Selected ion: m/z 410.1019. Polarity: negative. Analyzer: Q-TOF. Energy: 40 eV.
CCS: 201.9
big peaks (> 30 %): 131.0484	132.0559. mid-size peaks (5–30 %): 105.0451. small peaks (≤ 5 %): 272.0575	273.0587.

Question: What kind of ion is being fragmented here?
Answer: [M-H]-
Question: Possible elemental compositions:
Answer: C15H19Cl2N9O (+0.5 ppm), C20H18ClN5O3 (-1.6 ppm), C15H18ClF4N5O2 (+1.6 ppm), C18H19F2N3O4S (+6.7 ppm); 192 CHNOPSFCl formulas within 10 ppm
Question: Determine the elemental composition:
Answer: C20H18ClN5O3
Question: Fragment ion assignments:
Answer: 132.0559 C7H6N3-, 131.0484 C9H7O-
Question: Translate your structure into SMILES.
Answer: n1(CCOc2ccc(CNc3ccc4[nH]nc(C(=O)O)c4c3)cc2Cl)ccnc1
Question: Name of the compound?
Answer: 5-[({3-chloro-4-[2-(1H-imidazol-1-yl)ethoxy]phenyl}methyl)amino]-1H-indazole-3-carboxylic acid
